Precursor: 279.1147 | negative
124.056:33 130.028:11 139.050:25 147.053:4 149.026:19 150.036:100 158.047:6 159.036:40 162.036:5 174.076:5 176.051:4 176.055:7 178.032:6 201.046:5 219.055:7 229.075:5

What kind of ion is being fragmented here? [M-H]-. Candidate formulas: C11H22Cl2N4 (-0.6 ppm), C14H17FN2O3 (-1.2 ppm), C7H14F2N8O2 (+4.3 ppm), C9H20N4O4S (+5.2 ppm), C12H16F4N2O (+7.5 ppm); 22 CHNOPSFCl formulas within 10 ppm. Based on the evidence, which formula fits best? C14H17FN2O3. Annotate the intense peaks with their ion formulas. 159.036 C9H4FN2-; 150.036 C8H5FNO-; 124.056 C7H7FN-. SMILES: COC(=O)N1CCCC1C(=O)Nc1ccc(F)cc1C. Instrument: Bruker timsTOF Pro 2. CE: 60 eV. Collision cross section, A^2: 162.7.
